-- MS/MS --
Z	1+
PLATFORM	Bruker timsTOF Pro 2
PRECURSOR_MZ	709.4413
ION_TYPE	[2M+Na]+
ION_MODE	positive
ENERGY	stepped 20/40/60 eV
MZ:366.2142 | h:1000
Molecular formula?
C20H29N3O2
